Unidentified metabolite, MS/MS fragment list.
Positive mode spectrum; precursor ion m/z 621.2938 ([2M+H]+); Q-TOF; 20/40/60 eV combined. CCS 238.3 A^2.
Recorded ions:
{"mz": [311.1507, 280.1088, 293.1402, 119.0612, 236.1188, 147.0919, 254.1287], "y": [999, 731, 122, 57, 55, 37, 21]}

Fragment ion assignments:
311.1507 C17H19N4O2+; 293.1402 C17H17N4O+; 280.1088 C16H14N3O2+; 236.1188 C15H14N3+; 147.0919 C9H11N2+; 119.0612 C7H7N2+
Chemical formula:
C17H18N4O2
What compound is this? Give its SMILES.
CNC(=O)c1ccc(C)c(NC(=O)c2ccnc(C3CC3)n2)c1
